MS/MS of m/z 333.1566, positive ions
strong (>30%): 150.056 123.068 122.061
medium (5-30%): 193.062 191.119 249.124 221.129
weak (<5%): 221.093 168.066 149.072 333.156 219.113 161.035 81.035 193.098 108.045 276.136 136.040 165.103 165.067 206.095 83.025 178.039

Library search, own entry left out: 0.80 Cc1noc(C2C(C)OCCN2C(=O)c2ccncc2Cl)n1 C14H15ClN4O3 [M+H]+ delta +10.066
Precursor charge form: [M+H]+
Determine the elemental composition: C16H20N4O4
Note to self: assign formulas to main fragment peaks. 193.062 C9H9N2O3+, 150.056 C8H8NO2+, 122.061 C7H8NO+
Translate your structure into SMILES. COc1cc(C(=O)N2CCOC(C)C2c2nc(C)no2)cc(C)n1
Which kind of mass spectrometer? Bruker timsTOF Pro 2
Which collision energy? 40 eV
Collision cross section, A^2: 177.5
